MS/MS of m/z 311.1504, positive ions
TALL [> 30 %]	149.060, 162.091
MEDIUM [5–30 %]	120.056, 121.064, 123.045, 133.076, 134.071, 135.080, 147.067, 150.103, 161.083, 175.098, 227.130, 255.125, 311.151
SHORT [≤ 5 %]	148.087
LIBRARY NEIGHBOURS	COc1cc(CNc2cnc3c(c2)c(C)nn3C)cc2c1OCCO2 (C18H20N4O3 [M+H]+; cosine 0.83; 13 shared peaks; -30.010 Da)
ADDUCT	[M+H]+
NEUTRAL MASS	310.1430
FORMULA	C17H18N4O2
GROUPS	benzene ring, pyridine, pyrazole
SMILES	Cc1nn(C)c2ncc(NCc3ccc4c(c3)OCCO4)cc12
NAME	N-[(2,3-dihydro-1,4-benzodioxin-6-yl)methyl]-1,3-dimethyl-1H-pyrazolo[3,4-b]pyridin-5-amine
INSTRUMENT	Bruker timsTOF Pro 2
COLLISION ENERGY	40 eV
CCS	178.0
